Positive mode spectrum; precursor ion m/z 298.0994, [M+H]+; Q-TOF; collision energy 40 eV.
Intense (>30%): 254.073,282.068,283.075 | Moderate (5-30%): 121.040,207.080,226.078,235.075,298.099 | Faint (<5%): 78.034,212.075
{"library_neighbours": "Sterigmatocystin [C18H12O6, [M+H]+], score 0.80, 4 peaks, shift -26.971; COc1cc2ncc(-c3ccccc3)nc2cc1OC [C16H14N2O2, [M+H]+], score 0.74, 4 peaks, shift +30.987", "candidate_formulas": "C10H18Cl2FN5 (-0.7 ppm), C16H12FN3O2 (+2.6 ppm), C11H13ClFN7 (+5.5 ppm), C8H17ClFN7S (-5.9 ppm); 36 CHNOPSFCl formulas within 10 ppm", "formula": "C16H12FN3O2", "name": "2-[2-(4-fluoro-3-methoxyphenyl)ethenyl]-3H,4H-pyrido[3,4-d]pyrimidin-4-one", "smiles": "c1(OC)cc(C=Cc2nc3cnccc3c(=O)[nH]2)ccc1F"}
